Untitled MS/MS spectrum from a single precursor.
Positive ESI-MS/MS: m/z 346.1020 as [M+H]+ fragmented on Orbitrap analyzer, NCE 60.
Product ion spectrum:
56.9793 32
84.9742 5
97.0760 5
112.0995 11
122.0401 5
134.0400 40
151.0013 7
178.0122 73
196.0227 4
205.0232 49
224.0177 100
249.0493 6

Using [M+H]+, the arithmetic 346.1020 - 1.0073 gives 345.0947 Da for M.
Elemental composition C17H16FN3O2S (0.0 ppm, RDBE 11), picked from 42 formulas within 5 ppm.
Proposed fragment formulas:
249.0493 C12H10FN2OS+, loss of C5H7NO
205.0232 C10H6FN2S+, loss of C7H11NO2
178.0122 C9H5FNS+, loss of C8H12N2O2
112.0995 C6H12N2+, loss of C11H5FNO2S
97.0760 C5H9N2+, loss of C12H8FNO2S
Compound: O=C(c1csc(-c2ccc(F)cc2)n1)N1CCN(C2CC2)C(=O)C1; Formula: C17H16FN3O2S
